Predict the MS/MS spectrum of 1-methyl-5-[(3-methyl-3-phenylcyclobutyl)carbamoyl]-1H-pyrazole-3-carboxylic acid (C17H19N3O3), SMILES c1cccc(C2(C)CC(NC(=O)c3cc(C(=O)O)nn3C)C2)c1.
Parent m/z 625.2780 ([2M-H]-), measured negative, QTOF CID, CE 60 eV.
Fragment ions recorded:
Less abundant (5-30%): 81.0453 [C4H5N2-],97.0409 [C4H5N2O-]
Abundant (>30%): 125.0358 [C5H5N2O2-],268.1456 [C16H18N3O-],312.1351 [C17H18N3O3-]
